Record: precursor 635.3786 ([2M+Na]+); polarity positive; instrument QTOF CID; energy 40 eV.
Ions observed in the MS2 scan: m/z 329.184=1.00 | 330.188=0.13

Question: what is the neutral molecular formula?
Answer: C17H26N2O3
Question: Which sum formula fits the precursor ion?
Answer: C34H52N4NaO6+
